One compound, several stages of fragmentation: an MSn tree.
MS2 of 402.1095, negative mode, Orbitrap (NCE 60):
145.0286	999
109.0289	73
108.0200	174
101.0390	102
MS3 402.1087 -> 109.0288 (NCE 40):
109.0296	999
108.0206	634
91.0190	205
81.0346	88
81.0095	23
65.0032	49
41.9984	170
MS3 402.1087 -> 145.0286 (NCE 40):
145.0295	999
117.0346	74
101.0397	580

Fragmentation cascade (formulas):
C22H16N3O5- -(C16H11N3O3)-> C6H5O2-
C22H16N3O5- -(C13H11N3O3)-> C9H5O2-
Adduct: [M-H]-
Formula: C22H17N3O5
Smiles: c1(NC(=O)c2cc(=O)c3ccccc3o2)cnn(CC2COc3ccccc3O2)c1
